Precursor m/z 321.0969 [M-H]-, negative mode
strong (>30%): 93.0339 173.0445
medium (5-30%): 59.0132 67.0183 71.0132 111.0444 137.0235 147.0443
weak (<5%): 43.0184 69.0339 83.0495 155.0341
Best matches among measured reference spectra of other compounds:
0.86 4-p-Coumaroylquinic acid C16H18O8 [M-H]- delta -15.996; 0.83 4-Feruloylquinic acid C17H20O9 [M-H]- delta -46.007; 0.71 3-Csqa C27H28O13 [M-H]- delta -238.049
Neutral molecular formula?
C16H18O7
Precursor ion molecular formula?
C16H17O7-
Based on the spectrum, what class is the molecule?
Organic oxygen compounds / Organooxygen compounds
Pathway/superclass/class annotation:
Shikimates and Phenylpropanoids > Phenylpropanoids (C6-C3) > Cinnamic acids and derivatives
Title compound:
4-O-Cinnamoylquinic acid
Top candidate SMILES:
O=C(C=Cc1ccccc1)OC1C(O)CC(O)(C(=O)O)CC1O
Most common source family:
Santalaceae
Instrument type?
Orbitrap ID-X
CE:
60% (normalized)
